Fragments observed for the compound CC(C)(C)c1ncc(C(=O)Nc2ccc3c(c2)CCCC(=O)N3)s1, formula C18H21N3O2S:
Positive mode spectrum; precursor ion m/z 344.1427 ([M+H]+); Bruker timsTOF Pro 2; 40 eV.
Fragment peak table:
m/z:83.991 h:0.06 id:C3H2NS+; m/z:86.007 h:0.44 id:C3H4NS+; m/z:111.986 h:0.05 id:C4H2NOS+; m/z:112.022 h:0.06; m/z:126.038 h:0.06 id:C6H8NS+; m/z:127.046 h:0.40 id:C6H9NS+
m/z:140.054 h:0.24 id:C7H10NS+; m/z:142.070 h:0.68 id:C7H12NS+; m/z:153.025 h:0.07 id:C7H7NOS+; m/z:154.033 h:0.08 id:C7H8NOS+; m/z:157.077 h:0.05 id:C10H9N2+; m/z:160.077 h:0.05 id:C10H10NO+
m/z:168.049 h:0.34 id:C8H10NOS+; m/z:176.095 h:0.34 id:C10H12N2O+; m/z:270.071 h:0.07 id:C14H12N3OS+; m/z:288.081 h:0.13 id:C14H14N3O2S+; m/z:311.109 h:0.05 id:C17H17N3OS+; m/z:326.133 h:0.16 id:C18H20N3OS+
m/z:329.120 h:0.26 id:C17H19N3O2S+; m/z:344.144 h:1.00 id:C18H22N3O2S+
CCS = 189.5
